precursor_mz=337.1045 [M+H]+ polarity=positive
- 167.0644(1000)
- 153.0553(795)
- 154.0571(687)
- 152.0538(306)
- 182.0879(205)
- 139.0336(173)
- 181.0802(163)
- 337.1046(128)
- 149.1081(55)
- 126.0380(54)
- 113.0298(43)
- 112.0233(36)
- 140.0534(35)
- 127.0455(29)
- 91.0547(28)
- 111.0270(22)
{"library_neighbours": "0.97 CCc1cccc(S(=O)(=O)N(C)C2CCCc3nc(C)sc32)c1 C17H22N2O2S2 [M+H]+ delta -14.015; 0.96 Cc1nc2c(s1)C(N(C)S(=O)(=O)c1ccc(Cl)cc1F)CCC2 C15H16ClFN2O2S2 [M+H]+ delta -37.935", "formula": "C16H20N2O2S2", "fragments": "167.0644 C8H11N2S+; 154.0571 C7H10N2S+; 152.0538 C8H10NS+", "rdbe": "8", "smiles": "Cc1ccc(S(=O)(=O)N(C)C2CCCc3nc(C)sc32)cc1", "instrument": "Bruker timsTOF Pro 2", "collision_energy": "40 eV", "ccs": "178.0"}
